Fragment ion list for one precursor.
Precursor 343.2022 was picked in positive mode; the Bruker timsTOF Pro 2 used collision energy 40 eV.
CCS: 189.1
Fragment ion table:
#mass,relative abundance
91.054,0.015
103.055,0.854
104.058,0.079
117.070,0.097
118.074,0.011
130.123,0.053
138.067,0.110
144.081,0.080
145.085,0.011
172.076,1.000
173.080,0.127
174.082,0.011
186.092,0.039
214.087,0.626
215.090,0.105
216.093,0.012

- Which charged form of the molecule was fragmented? [M+H]+
- Theoretical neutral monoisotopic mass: 342.1943
- What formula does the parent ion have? C20H27N2O3+
- Major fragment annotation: 214.087 C13H12NO2+; 172.076 C11H10NO+; 144.081 C10H10N+; 138.067 C8H10O2+; 130.123 C7H16NO+
- formula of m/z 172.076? C11H10NO+
- Which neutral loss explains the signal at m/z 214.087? C7H15NO
- MolecularFormula: C20H26N2O3
- Double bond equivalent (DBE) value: 9
- Which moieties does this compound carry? amide, benzene ring
- Report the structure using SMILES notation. CCN(CC1CCOC1)C(=O)CCc1nc(C)c(-c2ccccc2)o1
